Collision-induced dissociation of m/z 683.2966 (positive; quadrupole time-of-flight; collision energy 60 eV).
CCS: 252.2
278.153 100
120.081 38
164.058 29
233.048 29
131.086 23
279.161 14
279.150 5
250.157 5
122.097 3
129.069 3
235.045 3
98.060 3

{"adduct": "[2M+H]+", "neutral_mass": "341.1449", "formula": "C20H23NO2S", "fragments": "278.153 C19H20NO+, 250.157 C18H20N+, 131.086 C10H11+, 122.097 C8H12N+, 120.081 C8H10N+", "groups": "amide, benzene ring", "smiles": "Cc1c(CS(C)=O)cccc1NC(=O)C1CCCc2ccccc21"}
